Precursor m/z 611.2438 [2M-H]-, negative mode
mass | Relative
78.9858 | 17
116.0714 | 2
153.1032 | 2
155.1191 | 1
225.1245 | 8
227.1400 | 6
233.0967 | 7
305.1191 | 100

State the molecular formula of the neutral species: C12H22N2O5S
Formula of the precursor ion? C24H43N4O10S2-
Fragment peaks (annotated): 233.0967 C9H17N2O3S-; 227.1400 C11H19N2O3-; 225.1245 C11H17N2O3-; 78.9858 CH3O2S-
Write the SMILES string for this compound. CCN(CCC(=O)O)C(=O)C1CCCCN1S(C)(=O)=O
Instrument: Bruker timsTOF Pro 2
Collision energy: stepped 20/40/60 eV
CCS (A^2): 240.1
